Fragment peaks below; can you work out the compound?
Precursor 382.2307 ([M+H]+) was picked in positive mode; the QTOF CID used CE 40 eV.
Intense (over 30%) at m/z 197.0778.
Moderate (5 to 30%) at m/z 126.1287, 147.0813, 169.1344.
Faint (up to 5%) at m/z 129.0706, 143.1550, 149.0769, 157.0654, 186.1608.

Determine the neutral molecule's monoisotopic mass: 381.2228. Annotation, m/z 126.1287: C8H16N+. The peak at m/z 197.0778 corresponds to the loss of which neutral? C9H19N3O. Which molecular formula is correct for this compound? C20H29F2N3O2. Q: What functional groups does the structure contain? tertiary amine, urea, benzene ring, piperidine. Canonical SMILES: O(c1ccc2c(c1)CCCC2NC(=O)NCCC1CCN(C)CC1)C(F)F.
